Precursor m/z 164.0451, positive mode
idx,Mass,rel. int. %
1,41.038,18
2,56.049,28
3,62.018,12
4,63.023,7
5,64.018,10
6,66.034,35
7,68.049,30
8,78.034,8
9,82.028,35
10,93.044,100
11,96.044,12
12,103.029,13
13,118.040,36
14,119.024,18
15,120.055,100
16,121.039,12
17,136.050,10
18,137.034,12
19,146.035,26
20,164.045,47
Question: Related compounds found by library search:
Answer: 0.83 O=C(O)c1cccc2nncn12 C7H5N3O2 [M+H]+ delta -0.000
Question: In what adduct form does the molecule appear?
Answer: [M+H]+
Question: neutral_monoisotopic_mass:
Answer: 163.0382
Question: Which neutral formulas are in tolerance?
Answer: C7H5N3O2 (-2.2 ppm)
Question: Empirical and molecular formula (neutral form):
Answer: C7H5N3O2
Question: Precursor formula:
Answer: C7H6N3O2+
Question: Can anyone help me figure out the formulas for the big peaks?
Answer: 146.035 C7H4N3O+; 136.050 C6H6N3O+; 120.055 C6H6N3+; 118.040 C6H4N3+; 103.029 C6H3N2+
Question: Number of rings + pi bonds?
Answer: 7
Question: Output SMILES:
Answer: O=C(O)c1ccc2cncnn12
Question: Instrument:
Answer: Orbitrap ID-X
Question: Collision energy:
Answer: NCE 45%
